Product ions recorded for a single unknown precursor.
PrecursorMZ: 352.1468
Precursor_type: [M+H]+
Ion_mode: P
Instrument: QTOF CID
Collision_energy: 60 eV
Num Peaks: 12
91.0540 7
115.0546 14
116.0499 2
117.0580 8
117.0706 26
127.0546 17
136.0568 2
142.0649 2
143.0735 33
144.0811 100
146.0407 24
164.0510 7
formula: C20H18FN3O2
smiles: O=C1CC(C(=O)NCCc2c[nH]c3ccccc23)c2ccc(F)cc2N1
name: 7-fluoro-N-[2-(1H-indol-3-yl)ethyl]-2-oxo-1,2,3,4-tetrahydroquinoline-4-carboxamide
